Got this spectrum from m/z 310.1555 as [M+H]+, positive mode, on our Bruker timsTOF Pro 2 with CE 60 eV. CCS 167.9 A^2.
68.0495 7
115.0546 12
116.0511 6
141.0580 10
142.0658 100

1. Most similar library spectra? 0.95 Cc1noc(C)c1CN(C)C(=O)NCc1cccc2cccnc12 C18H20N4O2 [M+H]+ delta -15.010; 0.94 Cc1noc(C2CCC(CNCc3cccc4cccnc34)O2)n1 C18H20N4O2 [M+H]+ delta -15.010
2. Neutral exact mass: 309.1477
3. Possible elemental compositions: C10H21ClFN7O (+0.7 ppm), C18H19N3O2 (+1.6 ppm), C17H24ClNO2 (-4.3 ppm); 26 CHNOPSFCl formulas within 10 ppm
4. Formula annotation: C18H19N3O2
5. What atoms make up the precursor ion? C18H20N3O2+
6. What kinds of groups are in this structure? amide, benzene ring, pyridine
7. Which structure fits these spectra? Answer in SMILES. C(c1c(C)noc1C)N(C)C(=O)Cc1cccc2cccnc12
